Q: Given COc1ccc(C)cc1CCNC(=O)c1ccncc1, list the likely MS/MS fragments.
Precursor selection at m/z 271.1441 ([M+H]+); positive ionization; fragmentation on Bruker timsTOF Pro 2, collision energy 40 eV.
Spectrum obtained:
(199.099,5); (149.096,8) "C10H13O+"; (135.056,93) "C7H7N2O+"; (134.073,10) "C9H10O+"; (133.065,5) "C9H9O+"; (123.056,18) "C6H7N2O+"; (119.086,9) "C9H11+"; (117.070,5) "C9H9+"; (107.037,25) "C6H5NO+"; (105.070,5) "C8H9+"; (91.054,7) "C7H7+"; (79.042,100) "C5H5N+"
CCS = 170.0
